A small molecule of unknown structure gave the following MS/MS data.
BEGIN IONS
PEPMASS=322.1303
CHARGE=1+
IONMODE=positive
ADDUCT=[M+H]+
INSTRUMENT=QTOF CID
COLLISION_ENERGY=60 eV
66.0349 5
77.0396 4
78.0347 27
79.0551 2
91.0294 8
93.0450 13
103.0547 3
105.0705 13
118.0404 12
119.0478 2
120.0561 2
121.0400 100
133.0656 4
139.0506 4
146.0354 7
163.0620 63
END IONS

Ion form [M+H]+; neutral M computed as 322.1303 - 1.0073 = 321.1230.
Formula: C17H15N5O2, +1.4 ppm, RDBE 13 (one of 47 candidates at 10 ppm).
Annotated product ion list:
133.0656 C9H9O+, loss of C8H7N5O
121.0400 C6H5N2O+, loss of C11H11N3O
105.0705 C8H9+, loss of C9H7N5O2
93.0450 C5H5N2+, loss of C12H11N3O2
91.0294 C5H3N2+, loss of C12H13N3O2
78.0347 C5H4N+, loss of C12H12N4O2
66.0349 C4H4N+, loss of C13H12N4O2
Identified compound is N-(3,4-dihydro-2H-1-benzopyran-4-yl)-2-(1H-1,2,4-triazol-1-yl)pyridine-4-carboxamide; C17H15N5O2; O=C(NC1CCOc2ccccc21)c1ccnc(-n2cncn2)c1
